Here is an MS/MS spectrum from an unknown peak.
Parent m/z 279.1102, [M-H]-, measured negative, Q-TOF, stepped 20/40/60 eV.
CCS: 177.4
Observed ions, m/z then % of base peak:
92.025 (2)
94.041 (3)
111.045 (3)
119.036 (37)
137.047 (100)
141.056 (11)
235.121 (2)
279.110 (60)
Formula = C12H16N4O4
Smiles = Nc1nccnc1C(=O)NC1(CC(=O)O)CCOCC1
